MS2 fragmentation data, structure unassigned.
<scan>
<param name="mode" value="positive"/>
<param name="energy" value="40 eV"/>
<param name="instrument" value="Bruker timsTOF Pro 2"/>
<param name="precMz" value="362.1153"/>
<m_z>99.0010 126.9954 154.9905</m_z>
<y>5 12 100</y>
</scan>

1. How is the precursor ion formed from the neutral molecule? [M+H]+
2. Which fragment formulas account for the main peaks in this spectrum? 154.9905 C7H4ClO2+; 126.9954 C6H4ClO+; 99.0010 C5H4Cl+
3. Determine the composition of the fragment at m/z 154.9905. C7H4ClO2+
4. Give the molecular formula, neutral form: C19H20ClNO4
5. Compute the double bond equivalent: 10
6. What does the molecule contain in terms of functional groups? amide; phenol; methoxy; benzene ring; aryl chloride
7. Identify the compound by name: 4-chloro-3-(7,8-dimethoxy-2,3,4,5-tetrahydro-1H-3-benzazepine-3-carbonyl)phenol
8. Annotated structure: COc1cc2c(cc1OC)CCN(C(=O)c1cc(O)ccc1Cl)CC2
